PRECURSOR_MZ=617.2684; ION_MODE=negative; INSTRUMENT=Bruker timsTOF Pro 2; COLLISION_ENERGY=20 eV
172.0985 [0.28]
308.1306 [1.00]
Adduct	[2M-H]-
Neutral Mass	309.1376
Formula	C16H20FNO4
Fragments	308.1306 C16H19FNO4-; 172.0985 C8H14NO3-
Rdbe	7
Smiles	O=C(O)CCN(C(=O)Cc1ccc(F)cc1)C1CCOCC1
Name	3-[2-(4-fluorophenyl)-N-(oxan-4-yl)acetamido]propanoic acid
